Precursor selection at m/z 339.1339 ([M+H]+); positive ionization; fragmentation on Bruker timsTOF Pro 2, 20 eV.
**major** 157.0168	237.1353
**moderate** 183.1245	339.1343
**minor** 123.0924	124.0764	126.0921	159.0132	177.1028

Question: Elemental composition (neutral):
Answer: C14H19ClN6O2
Question: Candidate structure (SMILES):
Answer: COC1CN(C(=O)CCn2cc(Cl)cn2)CC1c1cn(C)nn1
